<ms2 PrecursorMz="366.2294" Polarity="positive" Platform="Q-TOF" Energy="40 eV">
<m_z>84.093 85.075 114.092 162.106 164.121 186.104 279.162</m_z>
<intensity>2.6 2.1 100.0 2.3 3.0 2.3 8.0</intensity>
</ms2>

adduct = [M+H]+
candidate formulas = C21H27N5O (+1.5 ppm), C13H28F5N5O (+2.0 ppm), C19H37Cl2NO (-8.5 ppm), C21H32FNOS (+8.9 ppm); 24 CHNOPSFCl formulas within 10 ppm
formula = C21H27N5O
fragments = 279.162 C17H19N4+; 114.092 C6H12NO+
smiles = CN(CC1CCCN(C)C1c1cnn(C)c1)C(=O)c1ccc2cc[nH]c2c1
name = N-methyl-N-{[(2R,3S)-1-methyl-2-(1-methyl-1H-pyrazol-4-yl)piperidin-3-yl]methyl}-1H-indole-6-carboxamide
